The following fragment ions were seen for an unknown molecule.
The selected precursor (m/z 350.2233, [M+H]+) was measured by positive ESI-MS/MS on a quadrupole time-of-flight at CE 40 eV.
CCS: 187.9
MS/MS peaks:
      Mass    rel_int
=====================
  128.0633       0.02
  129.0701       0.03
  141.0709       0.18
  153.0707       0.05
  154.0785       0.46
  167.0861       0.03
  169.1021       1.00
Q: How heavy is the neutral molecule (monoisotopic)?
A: 349.2154
Q: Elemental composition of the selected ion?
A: C22H28N3O+
Q: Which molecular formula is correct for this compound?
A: C22H27N3O
Q: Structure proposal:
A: CCc1ccc2ccccc2c1CNCC1CCOC1c1ccnn1C
